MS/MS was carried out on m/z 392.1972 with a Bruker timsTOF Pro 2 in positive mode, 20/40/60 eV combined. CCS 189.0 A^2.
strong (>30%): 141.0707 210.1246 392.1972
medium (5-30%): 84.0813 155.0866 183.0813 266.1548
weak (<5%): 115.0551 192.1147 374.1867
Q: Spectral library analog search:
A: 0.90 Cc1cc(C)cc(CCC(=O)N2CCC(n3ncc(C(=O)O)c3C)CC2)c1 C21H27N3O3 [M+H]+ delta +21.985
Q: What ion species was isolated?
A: [M+H]+
Q: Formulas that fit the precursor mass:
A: C23H25N3O3 (+0.8 ppm), C16H25N9OS (-0.9 ppm), C21H27F2N3S (+1.4 ppm), C20H26FN3O4 (-2.1 ppm); 79 CHNOPSFCl formulas within 10 ppm
Q: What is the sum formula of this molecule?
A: C23H25N3O3
Q: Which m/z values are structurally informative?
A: 84.0813 = tetrahydropyridinium (piperidine type)
Q: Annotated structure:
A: Cc1c(C(=O)O)cnn1C1CCN(C(=O)CCc2ccc3ccccc3c2)CC1
Q: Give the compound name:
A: 5-methyl-1-{1-[3-(naphthalen-2-yl)propanoyl]piperidin-4-yl}-1H-pyrazole-4-carboxylic acid
